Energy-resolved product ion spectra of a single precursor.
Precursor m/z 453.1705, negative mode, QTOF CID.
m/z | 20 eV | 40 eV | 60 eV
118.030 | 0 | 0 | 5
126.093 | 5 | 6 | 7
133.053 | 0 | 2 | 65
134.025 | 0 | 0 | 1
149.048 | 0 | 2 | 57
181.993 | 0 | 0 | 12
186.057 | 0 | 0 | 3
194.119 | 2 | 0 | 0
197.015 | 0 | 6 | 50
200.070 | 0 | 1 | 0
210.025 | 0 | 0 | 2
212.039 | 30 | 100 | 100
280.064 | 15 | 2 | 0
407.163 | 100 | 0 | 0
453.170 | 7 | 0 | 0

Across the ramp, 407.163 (C20H27N2O5S-) is the base peak at the low end and 212.039 (C9H10NO3S-) at the high end.
Which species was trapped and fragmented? [M+HCOO]-. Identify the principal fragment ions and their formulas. 407.163 C20H27N2O5S-, 280.064 C13H14NO4S-, 212.039 C9H10NO3S-, 197.015 C8H7NO3S-, 181.993 C7H4NO3S-, 149.048 C8H7NO2-, 133.053 C8H7NO-. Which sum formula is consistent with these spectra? C20H28N2O5S. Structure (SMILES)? CC(CC(=O)N1CCOc2ccc(S(C)(=O)=O)cc21)NC(=O)C1CCCCC1.
